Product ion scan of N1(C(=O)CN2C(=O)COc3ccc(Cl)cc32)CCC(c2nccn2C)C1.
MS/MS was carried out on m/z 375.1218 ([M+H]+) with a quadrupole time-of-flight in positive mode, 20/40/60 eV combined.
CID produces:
mz = 375.122 152.119 168.022 141.010 196.017 123.092 95.061 113.016 83.061 111.000 77.039 109.077
I(rel) = 100 79 70 27 27 25 8 8 6 6 4 3
label = [C18H20ClN4O3+] [C8H14N3+] [C8H7ClNO+] [C7H6ClO+] [C9H7ClNO2+] [C7H11N2+] [C5H7N2+] [C6H6Cl+] [C4H7N2+] [C6H4Cl+] [C6H5+] [C6H9N2+]
